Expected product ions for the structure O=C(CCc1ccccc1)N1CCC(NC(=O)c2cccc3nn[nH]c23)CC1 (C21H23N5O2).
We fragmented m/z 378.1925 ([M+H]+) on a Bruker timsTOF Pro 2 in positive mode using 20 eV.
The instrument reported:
S [>30%]: 246.1353 [C12H16N5O+] 378.1932 [C21H24N5O2+]
M [5-30%]: 84.0814 [C5H10N+] 216.1386 [C14H18NO+] 250.0876
W [<5%]: 105.0701 [C8H9+] 163.0613 [C7H7N4O+] 218.1294
CCS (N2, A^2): 193.6
